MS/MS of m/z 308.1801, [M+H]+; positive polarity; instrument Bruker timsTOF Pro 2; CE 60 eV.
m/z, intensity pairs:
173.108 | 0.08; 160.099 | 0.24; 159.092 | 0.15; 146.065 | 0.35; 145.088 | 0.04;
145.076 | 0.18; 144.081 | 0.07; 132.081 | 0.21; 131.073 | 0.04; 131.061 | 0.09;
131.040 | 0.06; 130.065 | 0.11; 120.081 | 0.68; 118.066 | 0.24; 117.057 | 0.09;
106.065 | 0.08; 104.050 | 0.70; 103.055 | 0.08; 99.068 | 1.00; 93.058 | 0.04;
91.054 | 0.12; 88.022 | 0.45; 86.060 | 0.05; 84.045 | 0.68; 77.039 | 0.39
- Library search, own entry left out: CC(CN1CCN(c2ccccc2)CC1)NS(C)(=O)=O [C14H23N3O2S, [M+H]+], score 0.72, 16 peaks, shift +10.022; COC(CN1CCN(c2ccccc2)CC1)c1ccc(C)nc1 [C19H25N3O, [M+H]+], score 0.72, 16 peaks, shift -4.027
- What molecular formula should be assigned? C16H25N3OS
- Formula, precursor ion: C16H26N3OS+
- Write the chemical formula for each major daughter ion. 120.081 C8H10N+; 104.050 C7H6N+; 99.068 C5H9NO+; 88.022 C3H6NS+; 84.045 C4H6NO+
- Which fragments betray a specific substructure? 77.039 = phenyl
- Write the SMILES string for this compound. CSCC(=O)NC(C)CN1CCN(c2ccccc2)CC1
